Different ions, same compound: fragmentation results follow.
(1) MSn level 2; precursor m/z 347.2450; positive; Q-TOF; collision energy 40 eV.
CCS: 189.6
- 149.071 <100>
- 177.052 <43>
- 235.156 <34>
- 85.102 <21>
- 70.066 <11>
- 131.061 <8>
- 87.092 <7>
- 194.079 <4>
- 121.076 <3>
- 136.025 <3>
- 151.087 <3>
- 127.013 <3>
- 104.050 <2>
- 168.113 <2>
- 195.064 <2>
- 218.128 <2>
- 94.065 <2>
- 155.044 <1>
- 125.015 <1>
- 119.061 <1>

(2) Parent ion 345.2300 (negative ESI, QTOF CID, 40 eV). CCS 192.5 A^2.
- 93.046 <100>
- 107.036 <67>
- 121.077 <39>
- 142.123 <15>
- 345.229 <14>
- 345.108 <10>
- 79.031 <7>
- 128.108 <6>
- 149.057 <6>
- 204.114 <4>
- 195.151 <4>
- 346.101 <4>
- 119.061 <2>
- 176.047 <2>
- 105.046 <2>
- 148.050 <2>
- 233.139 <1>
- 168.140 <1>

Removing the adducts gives 346.2377 from 347.2450 as [M+H]+, 346.2373 from 345.2300 as [M-H]-.
- Which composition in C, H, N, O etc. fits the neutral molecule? C19H30N4O2
- Fragment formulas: from the [M-H]- precursor, 142.123 C8H16NO-, 128.108 C7H14NO-, 121.077 C7H9N2-, 93.046 C5H5N2-, 79.031 C4H3N2-
- Output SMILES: CCCC(CC)C(=O)N1CCC(NC(=O)c2cncnc2C(C)C)C1
